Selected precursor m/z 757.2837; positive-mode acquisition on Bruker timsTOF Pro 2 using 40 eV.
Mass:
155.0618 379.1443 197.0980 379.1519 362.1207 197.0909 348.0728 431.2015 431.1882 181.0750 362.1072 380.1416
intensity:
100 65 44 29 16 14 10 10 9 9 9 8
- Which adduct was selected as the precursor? [2M+H]+
- Determine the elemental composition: C22H19FN2O3
- Fragmentation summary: 155.0618 C7H8FN2O+
- What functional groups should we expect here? amide; benzene ring; aryl fluoride
- Report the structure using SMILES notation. CC(Oc1ccc(-c2ccccc2)cc1)C(=O)Nc1ccc(F)c(C(N)=O)c1
